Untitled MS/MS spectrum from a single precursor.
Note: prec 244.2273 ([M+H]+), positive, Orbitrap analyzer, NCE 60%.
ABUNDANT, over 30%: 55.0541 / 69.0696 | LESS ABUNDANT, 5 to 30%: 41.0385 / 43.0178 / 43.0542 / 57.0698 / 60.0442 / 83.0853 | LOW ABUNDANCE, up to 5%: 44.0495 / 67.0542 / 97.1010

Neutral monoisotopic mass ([M+H]+): 244.2273 - 1.0073 = 243.2200 Da
No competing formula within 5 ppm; C14H29NO2 fits at +0.8 ppm with RDBE 1.
The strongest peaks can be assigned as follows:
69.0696 C5H9+, loss of C9H21NO2
60.0442 C2H6NO+, loss of C12H24O
55.0541 C4H7+, loss of C10H23NO2
43.0178 C2H3O+, loss of C12H27NO
41.0385 C3H5+, loss of C11H25NO2
Substructure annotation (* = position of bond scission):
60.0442 *NC(C)=O
So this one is N-(10-hydroxy-10-methylundecyl)acetamide, C14H29NO2, with SMILES CC(=O)NCCCCCCCCCC(C)(C)O.
Identify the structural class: Alcohols and polyols
